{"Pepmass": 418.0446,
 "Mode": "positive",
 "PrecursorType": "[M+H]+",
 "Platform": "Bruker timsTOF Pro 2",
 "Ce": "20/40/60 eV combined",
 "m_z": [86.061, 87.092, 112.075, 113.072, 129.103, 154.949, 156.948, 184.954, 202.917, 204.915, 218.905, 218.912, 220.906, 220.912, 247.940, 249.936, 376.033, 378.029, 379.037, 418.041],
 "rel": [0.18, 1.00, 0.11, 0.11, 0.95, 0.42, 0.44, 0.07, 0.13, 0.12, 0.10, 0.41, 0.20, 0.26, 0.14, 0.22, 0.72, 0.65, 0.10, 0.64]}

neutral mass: 417.0358
formula: C15H20BrN3O4S
fragments: 376.033 C13H19BrN3O3S+, 218.912 C6H4BrO2S+, 202.917 C6H4BrOS+, 154.949 C6H4Br+, 129.103 C6H13N2O+, 113.072 C5H9N2O+, 87.092 C4H11N2+, 86.061 C4H8NO+
neutral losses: C2H2O (ketene) to 376.033
rdbe: 7
smiles: CC(=O)N1CCN(C(=O)CCNS(=O)(=O)c2ccc(Br)cc2)CC1
name: N-[3-(4-acetylpiperazin-1-yl)-3-oxopropyl]-4-bromobenzene-1-sulfonamide
